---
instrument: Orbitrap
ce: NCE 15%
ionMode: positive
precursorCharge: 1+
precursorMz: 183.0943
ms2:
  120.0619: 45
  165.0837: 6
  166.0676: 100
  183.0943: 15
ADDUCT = [M+H]+
FORMULA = C6H12F2N2O2
FRAGMENTS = 166.0676 C6H10F2NO2+; 165.0837 C6H11F2N2O+; 120.0619 C5H8F2N+
CLASS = Organic acids and derivatives > Carboxylic acids and derivatives > Amino acids, peptides, and analogues
SMILES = NCCCC(N)(C(=O)O)C(F)F
NAME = Eflornithine
